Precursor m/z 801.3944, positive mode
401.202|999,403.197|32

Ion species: [2M+H]+
Deduce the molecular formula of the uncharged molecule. C21H28N4O2S
MS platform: Bruker timsTOF Pro 2
CE: 40 eV
CCS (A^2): 280.3
